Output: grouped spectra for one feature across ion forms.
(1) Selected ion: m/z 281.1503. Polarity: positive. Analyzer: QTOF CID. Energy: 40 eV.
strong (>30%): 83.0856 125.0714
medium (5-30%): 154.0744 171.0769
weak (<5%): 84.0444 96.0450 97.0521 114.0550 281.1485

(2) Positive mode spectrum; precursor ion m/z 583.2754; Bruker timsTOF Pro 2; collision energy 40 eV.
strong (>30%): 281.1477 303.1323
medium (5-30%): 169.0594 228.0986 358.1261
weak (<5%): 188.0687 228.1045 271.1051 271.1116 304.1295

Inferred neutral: 280.1430 from 281.1503 as [M+H]+; 280.1431 from 583.2754 as [2M+Na]+
Chemical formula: C14H20N2O4
Annotated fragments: from the [2M+Na]+ precursor, 303.1323 C14H20N2NaO4+; 271.1051 C13H16N2NaO3+
What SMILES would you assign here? Cn1c(=O)cc(COC(=O)C2(C)CCCC2)n(C)c1=O
Identify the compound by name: (1,3-dimethyl-2,6-dioxo-1,2,3,6-tetrahydropyrimidin-4-yl)methyl 1-methylcyclopentane-1-carboxylate
